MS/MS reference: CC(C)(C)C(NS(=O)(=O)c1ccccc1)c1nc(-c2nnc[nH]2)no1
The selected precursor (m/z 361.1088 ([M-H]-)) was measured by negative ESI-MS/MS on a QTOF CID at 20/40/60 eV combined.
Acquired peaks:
"80.025","3" "93.020","19" "108.031","100"[C3H2N5-] "141.001","3"[C6H5O2S-] "163.037","10"[C5H3N6O-] "177.101","5" "220.107","6" "297.146","6" "361.107","12"[C15H17N6O3S-]
